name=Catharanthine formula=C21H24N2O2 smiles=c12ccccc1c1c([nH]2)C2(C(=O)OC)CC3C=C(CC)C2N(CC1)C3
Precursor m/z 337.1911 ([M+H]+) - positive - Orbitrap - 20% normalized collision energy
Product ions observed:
Tall: 144.0807 [C10H10N+] 337.1911 [C21H25N2O2+]. Medium: 93.0697 [C7H9+] 165.0911 [C10H13O2+] 173.1075.
